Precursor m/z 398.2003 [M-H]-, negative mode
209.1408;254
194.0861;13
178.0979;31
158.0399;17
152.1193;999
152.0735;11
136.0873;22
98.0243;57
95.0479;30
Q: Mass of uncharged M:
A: 399.2071
Q: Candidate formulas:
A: C21H26FN5O2 (+1.3 ppm), C21H34FNOS2 (+2.5 ppm), C21H35ClNO2P (-4.6 ppm), C14H31F2N7S2 (+6.3 ppm), C12H30ClN9O4 (-8.4 ppm); 60 CHNOPSFCl formulas within 10 ppm
Q: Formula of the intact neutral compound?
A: C21H26FN5O2
Q: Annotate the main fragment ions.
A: 209.1408 C10H17N4O-; 178.0979 C9H12N3O-; 152.1193 C8H14N3-; 98.0243 C4H4NO2-
Q: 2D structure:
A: CC(=O)NC(Cc1c[nH]c2cc(F)ccc12)C(=O)Nc1cc(CC(C)(C)C)[nH]n1
Q: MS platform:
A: Bruker timsTOF Pro 2
Q: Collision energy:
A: 60 eV
Q: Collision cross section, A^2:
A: 218.0
